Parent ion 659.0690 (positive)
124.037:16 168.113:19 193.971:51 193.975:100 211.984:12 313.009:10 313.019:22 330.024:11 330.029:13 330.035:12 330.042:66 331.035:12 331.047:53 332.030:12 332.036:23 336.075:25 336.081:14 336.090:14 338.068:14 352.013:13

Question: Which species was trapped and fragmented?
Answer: [2M+H]+
Question: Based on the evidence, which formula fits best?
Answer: C15H11N3O2S2
Question: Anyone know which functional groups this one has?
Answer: amide, benzene ring, thiophene, thiazole
Question: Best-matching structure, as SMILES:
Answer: s1cccc1-c1nc(C(=O)Nc2cccc(C(N)=O)c2)cs1
Question: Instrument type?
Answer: Bruker timsTOF Pro 2
Question: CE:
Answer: stepped 20/40/60 eV
